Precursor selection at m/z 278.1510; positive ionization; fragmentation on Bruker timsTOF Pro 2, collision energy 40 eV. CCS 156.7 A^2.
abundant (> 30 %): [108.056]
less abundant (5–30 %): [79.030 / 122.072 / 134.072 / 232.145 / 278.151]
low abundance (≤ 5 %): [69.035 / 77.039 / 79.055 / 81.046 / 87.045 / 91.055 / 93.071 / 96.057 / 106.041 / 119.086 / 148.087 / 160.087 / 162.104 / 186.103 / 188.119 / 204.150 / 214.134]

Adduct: [M+H]+
Neutral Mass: 277.1426
Fragments: 134.072 C7H8N3+; 122.072 C6H8N3+; 108.056 C5H6N3+
Formula: C14H19N3O3
Rdbe: 7
Groups: carboxylic acid, aniline nitrogen, piperidine, pyrimidine
Smiles: O=C(O)C1CCC(C2CCN(c3ncccn3)CC2)O1
